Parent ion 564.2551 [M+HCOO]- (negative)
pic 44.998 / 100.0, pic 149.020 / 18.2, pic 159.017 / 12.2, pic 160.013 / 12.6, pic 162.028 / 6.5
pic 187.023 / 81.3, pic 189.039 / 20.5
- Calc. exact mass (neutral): 519.2570
- Possible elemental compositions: C25H32F3N7O2 (-0.1 ppm), C20H38FN9O2S2 (-1.0 ppm), C22H45Cl2FN3O3P (+1.8 ppm), C28H39F2N3S2 (+3.0 ppm), C19H43ClFN7O2S2 (-4.5 ppm); 110 CHNOPSFCl formulas within 5 ppm
- Based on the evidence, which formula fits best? C25H32F3N7O2
- What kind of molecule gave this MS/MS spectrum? Organoheterocyclic compounds > Piperidines > Phenylpiperidines
- Inferred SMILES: CC(=O)N1CCN(CCOc2ccc(C3CCN(C4=Nn5c(nnc5C(F)(F)F)CC4)CC3)cc2)CC1
- MS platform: Orbitrap ID-X
- CE: NCE 60%
